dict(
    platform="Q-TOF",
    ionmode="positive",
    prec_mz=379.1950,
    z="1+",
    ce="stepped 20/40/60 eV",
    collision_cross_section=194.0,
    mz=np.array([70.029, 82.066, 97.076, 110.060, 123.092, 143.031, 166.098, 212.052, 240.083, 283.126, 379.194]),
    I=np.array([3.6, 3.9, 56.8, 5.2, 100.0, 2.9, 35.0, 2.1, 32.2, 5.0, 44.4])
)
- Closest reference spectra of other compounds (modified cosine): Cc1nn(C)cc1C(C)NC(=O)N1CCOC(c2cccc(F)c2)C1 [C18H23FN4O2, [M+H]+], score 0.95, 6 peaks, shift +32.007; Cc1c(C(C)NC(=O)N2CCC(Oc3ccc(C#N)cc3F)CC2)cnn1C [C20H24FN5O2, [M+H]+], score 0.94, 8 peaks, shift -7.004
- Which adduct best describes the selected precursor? [M+H]+
- Possible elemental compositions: C19H24F2N4O2 (+2.6 ppm), C18H34O4S2 (-5.6 ppm), C24H24F2N2 (-8.0 ppm); 73 CHNOPSFCl formulas within 10 ppm
- What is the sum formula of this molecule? C19H24F2N4O2
- What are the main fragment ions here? 240.083 C12H12F2NO2+, 166.098 C8H12N3O+, 123.092 C7H11N2+, 110.060 C6H8NO+, 97.076 C5H9N2+
- functional_groups: urea, benzene ring, piperidine, pyrazole, aryl fluoride
- What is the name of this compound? 4-(2,4-difluorophenoxy)-N-[1-(1,3-dimethyl-1H-pyrazol-4-yl)ethyl]piperidine-1-carboxamide
- Proposed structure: Cc1nn(C)cc1C(C)NC(=O)N1CCC(Oc2ccc(F)cc2F)CC1
